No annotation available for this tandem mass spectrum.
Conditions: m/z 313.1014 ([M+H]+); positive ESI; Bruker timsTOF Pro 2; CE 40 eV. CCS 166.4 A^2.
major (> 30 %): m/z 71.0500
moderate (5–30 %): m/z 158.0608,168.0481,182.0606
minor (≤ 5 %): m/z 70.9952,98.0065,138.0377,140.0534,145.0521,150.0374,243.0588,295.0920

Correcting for [M+H]+, the parent compound comes out at 313.1014 - 1.0073 = 312.0941 Da.
57 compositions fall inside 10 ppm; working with C17H16N2O2S (+2.8 ppm; RDBE 11).
Breaking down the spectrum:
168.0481 C8H10NOS+, loss of C9H7NO
158.0608 C10H8NO+, loss of C7H9NOS
150.0374 C8H8NS+, loss of C9H9NO2
98.0065 C4H4NS+, loss of C13H13NO2
71.0500 C4H7O+, loss of C13H10N2OS
Output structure c1cnc2c(OCc3csc(C4CCCO4)n3)cccc2c1, formula C17H16N2O2S.
